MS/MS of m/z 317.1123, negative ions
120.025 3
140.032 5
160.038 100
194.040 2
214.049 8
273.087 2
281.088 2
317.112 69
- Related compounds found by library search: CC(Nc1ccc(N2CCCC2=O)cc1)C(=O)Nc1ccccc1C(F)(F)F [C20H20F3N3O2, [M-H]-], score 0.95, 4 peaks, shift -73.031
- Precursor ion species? [M-H]-
- Molecular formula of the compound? C14H17F3N2O3
- Parent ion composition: C14H16F3N2O3-
- Single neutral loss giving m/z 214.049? C4H9NO2
- SMILES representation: CC(C(=O)Nc1ccccc1C(F)(F)F)N1CC(O)C(O)C1
- Instrument: Bruker timsTOF Pro 2
- Collision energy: 20/40/60 eV combined
- Collision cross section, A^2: 166.5
